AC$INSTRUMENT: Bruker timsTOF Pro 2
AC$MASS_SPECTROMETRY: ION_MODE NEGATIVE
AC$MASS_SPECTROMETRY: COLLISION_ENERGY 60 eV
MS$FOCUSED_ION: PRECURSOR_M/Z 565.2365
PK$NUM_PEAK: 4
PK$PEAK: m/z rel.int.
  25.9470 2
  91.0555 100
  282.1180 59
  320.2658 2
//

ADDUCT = [2M-H]-
FORMULA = C17H17NO3
SMILES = O=C(O)CN(CCc1ccccc1)C(=O)c1ccccc1
